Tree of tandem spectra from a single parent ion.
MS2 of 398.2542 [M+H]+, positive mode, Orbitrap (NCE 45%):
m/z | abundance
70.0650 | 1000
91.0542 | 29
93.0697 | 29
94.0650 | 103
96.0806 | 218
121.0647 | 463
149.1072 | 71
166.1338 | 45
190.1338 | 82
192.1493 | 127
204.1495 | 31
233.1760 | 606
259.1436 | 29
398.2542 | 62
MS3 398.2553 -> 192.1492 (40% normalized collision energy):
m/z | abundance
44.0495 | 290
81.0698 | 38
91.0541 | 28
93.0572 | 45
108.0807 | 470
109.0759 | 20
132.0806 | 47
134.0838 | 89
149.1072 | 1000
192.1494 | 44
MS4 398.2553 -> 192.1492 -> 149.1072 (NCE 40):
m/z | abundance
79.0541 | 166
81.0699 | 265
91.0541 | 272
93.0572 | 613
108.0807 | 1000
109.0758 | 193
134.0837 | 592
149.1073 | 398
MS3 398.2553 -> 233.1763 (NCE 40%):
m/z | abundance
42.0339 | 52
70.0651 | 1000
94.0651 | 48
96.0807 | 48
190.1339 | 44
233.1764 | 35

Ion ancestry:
C22H32N5O2+ -(C11H14N2O2)-> C11H18N3+ -(C2H5N)-> C9H13N2+
C22H32N5O2+ -(C9H11NO2)-> C13H21N4+
Question: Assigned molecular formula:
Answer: C22H31N5O2
Question: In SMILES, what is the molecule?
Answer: COc1ccccc1CNC(=O)CN1CCC(c2nc(C)n3c2CNCC3)CC1
